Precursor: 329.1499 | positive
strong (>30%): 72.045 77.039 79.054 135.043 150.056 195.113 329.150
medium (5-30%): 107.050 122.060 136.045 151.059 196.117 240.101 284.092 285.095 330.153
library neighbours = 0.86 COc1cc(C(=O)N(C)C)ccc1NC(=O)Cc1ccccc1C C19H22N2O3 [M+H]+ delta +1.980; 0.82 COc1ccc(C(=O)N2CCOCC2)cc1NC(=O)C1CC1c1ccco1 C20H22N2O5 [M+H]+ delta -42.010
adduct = [M+H]+
formula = C18H20N2O4
fragments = 195.113 C10H15N2O2+; 150.056 C8H8NO2+; 135.043 C8H7O2+; 77.039 C6H5+; 72.045 C3H6NO+
smiles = N(C)(C)C(=O)c1ccc(NC(=O)C2CC2c2ccco2)c(OC)c1
instrument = Bruker timsTOF Pro 2
collision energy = stepped 20/40/60 eV
ccs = 189.9
